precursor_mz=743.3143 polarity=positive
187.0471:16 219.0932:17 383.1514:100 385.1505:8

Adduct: [2M+Na]+
Formula: C18H24N4O2S
Fragments: 383.1514 C18H24N4NaO2S+, 219.0932 C10H16N2NaS+
Groups: methoxy, urea, pyridine, piperidine, thiazole
Name: 3-(4-ethyl-1,3-thiazol-2-yl)-N-[(6-methoxypyridin-2-yl)methyl]piperidine-1-carboxamide
Smiles: CCc1csc(C2CCCN(C(=O)NCc3cccc(OC)n3)C2)n1
Instrument: Bruker timsTOF Pro 2
Collision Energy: stepped 20/40/60 eV
Ccs: 257.6
